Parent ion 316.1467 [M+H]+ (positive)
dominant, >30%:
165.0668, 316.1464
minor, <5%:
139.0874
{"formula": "C17H18FN3O2", "fragments": "165.0668 C8H9N2O2+", "rdbe": "10", "smiles": "c1cc(OC)nc(C)c1NC(=O)NC1CC1c1cccc(F)c1", "instrument": "Bruker timsTOF Pro 2", "collision_energy": "20 eV", "ccs": "173.9"}
